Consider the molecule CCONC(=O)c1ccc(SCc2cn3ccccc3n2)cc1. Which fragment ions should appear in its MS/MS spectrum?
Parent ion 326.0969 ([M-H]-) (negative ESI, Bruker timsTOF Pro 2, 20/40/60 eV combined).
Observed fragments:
|No.|Product m/z|Intensity|
|---|---|---|
|1|108.0043|663|
|2|122.0072|146|
|3|134.0068|1000|
|4|135.9989|335|
|5|150.0028|926|
|6|165.9963|122|
|7|195.0359|773|
|8|326.0976|724|
CCS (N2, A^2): 178.4
